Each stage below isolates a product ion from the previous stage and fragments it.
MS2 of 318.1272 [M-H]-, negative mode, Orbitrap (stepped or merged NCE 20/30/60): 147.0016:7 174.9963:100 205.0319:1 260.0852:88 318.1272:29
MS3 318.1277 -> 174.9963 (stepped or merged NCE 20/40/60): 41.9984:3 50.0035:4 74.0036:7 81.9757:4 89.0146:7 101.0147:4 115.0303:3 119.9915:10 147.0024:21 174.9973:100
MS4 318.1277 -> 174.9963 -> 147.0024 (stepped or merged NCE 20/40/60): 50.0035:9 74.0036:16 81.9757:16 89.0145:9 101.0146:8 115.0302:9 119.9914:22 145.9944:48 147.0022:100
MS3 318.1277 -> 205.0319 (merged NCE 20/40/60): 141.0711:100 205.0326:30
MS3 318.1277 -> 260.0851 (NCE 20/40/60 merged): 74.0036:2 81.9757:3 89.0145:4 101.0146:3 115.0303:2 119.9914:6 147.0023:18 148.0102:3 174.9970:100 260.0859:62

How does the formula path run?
C16H20N3O2S- -(C8H17NO)-> C8H3N2OS- -(CO)-> C7H3N2S-
C16H20N3O2S- -(C3H6O)-> C13H14N3OS-
FORMULA	C16H21N3O2S
SMILES	CC1(C)Cc2c(sc(NC(=O)N3CCCCC3)c2C#N)CO1
